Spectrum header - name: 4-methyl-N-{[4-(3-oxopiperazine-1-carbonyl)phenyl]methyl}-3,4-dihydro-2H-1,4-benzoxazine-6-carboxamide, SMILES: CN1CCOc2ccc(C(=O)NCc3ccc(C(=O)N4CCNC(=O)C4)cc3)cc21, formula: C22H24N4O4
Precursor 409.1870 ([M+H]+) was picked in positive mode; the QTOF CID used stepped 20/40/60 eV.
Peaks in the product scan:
strong (>30%): 176.071
medium (5-30%): 409.188 309.124 217.098 189.103 150.091 148.076 120.081 118.042 91.055
weak (<5%): 192.091 160.076 135.068 122.059 120.045 90.047
Collision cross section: 195.0
